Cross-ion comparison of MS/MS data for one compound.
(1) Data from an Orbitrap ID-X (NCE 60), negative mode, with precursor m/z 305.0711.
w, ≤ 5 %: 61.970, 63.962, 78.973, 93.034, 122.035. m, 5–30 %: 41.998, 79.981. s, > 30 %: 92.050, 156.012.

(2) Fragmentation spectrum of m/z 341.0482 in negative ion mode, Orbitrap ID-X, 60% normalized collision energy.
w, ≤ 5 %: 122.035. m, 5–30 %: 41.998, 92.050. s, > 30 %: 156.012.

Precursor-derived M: 306.0784 from 305.0711 as [M-H]-, 306.0788 from 341.0482 as [M+Cl]-.
Formula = C13H14N4O3S
Fragments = from the [M-H]- precursor, 79.981 H2NO2S-, 78.973 HNO2S-, 41.998 CNO-
Smiles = O=C(NCCNS(=O)(=O)c1ccccc1)c1cnccn1
